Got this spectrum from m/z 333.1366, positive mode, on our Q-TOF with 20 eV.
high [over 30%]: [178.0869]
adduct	[M+H]+
formula	C18H21ClN2O2
fragments	178.0869 C10H12NO2+
groups	amide; methoxy; secondary amine; benzene ring; aryl chloride
smiles	COc1ccc(CNCc2ccc(C)c(Cl)c2)cc1NC(C)=O
name	N-[5-({[(3-chloro-4-methylphenyl)methyl]amino}methyl)-2-methoxyphenyl]acetamide
